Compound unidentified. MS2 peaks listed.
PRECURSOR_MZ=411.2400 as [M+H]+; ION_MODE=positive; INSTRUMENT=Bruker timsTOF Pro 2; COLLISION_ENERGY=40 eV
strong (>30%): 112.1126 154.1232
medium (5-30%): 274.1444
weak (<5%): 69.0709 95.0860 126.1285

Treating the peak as [M+H]+ leaves a neutral of 411.2400 - 1.0073 = 410.2327 Da.
68 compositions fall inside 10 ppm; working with C23H30N4O3 (+2.3 ppm; RDBE 11).
Main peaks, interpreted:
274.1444 C16H20NO3+, loss of C7H11N3
154.1232 C9H16NO+, loss of C14H15N3O2
112.1126 C7H14N+, loss of C16H17N3O3
69.0709 C5H9+, loss of C18H22N4O3
Cleaved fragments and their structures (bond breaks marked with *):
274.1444 *C(=O)c1ccc(OCC(=O)N2C(C)CCCC2C)cc1
154.1232 *CC(=O)N1C(C)CCCC1C
112.1126 *N1C(C)CCCC1C
Annotation: CC1CCCC(C)N1C(=O)COc1ccc(C(=O)N2CCC(n3cccn3)C2)cc1, C23H30N4O3
